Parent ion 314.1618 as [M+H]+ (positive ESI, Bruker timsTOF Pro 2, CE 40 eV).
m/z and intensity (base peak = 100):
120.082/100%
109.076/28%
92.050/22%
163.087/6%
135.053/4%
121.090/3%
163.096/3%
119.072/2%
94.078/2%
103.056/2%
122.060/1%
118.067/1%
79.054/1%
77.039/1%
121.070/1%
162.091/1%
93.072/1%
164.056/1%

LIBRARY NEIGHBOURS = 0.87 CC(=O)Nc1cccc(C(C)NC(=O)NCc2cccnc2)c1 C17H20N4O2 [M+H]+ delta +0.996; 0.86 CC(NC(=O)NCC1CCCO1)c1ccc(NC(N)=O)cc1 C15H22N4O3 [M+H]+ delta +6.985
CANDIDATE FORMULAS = C13H20FN5O3 (-1.6 ppm), C16H19N5O2 (+2.1 ppm), C16H27NOS2 (+3.6 ppm), C13H25F2NO3S (+7.0 ppm), C11H17F2N9 (-9.5 ppm); 28 CHNOPSFCl formulas within 10 ppm
FORMULA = C16H19N5O2
PRECURSOR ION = C16H20N5O2+
FRAGMENTS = 163.087 C9H11N2O+; 120.082 C8H10N+; 109.076 C6H9N2+; 92.050 C6H6N+
SMILES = CC(NC(=O)NCc1ccccn1)c1ccc(NC(N)=O)cc1
NAME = 1-{1-[4-(carbamoylamino)phenyl]ethyl}-3-[(pyridin-2-yl)methyl]urea
